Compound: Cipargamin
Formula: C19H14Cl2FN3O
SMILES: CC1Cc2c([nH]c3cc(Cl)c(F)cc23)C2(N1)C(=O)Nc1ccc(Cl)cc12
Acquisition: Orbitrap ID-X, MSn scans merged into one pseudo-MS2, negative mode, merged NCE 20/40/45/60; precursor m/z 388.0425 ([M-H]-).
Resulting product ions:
388.041 [100.0] "C19H13Cl2FN3O-"; 331.991 [33.0]; 344.998 [21.7] "C17H8Cl2FN2O-"; 329.004 [14.4] "C17H8Cl2FN2-"; 345.035 [13.6] "C18H12Cl2FN2-"; 296.014 [7.7]; 330.012 [7.5] "C17H9Cl2FN2-"; 345.994 [7.0]; 360.046 [5.6] "C18H13Cl2FN3-"; 344.015 [4.8] "C17H9Cl2FN3-";
41.998 [4.3] "CNO-"; 168.002 [2.7] "C8H4ClFN-"; 207.032 [2.5] "C10H8ClN2O-"; 235.043 [2.4] "C12H9ClFN2-"; 208.033 [2.4] "C11H8ClFN-"; 273.046 [2.2] "C17H6FN2O-"; 309.022 [2.2] "C17H7ClFN2O-"; 192.997 [2.0] "C9H3ClFN2-"
